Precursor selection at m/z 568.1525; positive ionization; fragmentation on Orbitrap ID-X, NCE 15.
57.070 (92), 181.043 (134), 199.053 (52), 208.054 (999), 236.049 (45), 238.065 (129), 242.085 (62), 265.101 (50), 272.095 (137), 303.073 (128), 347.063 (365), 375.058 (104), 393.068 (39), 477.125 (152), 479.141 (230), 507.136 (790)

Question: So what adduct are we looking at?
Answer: [M+H]+
Question: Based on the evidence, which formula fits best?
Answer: C23H29N5O8S2
Question: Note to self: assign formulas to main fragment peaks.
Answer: 507.136 C22H27N4O6S2+, 479.141 C21H27N4O5S2+, 477.125 C21H25N4O5S2+, 347.063 C15H15N4O2S2+, 272.095 C12H18NO4S+, 238.065 C10H12N3O2S+, 208.054 C9H10N3OS+, 181.043 C8H9N2OS+
Question: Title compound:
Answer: Cefcapene pivoxil
Question: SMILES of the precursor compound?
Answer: CCC=C(C(=O)NC1C(=O)N2C(C(=O)OCOC(=O)C(C)(C)C)=C(COC(N)=O)CSC12)c1csc(N)n1
